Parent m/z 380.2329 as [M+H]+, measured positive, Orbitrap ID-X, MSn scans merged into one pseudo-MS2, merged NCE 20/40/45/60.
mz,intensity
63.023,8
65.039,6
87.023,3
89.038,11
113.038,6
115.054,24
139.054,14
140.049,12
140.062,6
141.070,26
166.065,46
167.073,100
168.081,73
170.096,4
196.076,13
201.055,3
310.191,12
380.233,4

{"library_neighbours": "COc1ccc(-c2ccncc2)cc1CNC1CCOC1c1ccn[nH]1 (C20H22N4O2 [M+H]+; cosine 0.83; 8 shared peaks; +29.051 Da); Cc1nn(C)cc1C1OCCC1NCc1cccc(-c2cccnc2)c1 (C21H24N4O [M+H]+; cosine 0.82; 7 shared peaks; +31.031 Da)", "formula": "C23H29N3O2", "smiles": "CC(C)C(=O)NCC1CCCN(C(=O)c2c3c(nc4ccccc24)CCC3)C1"}
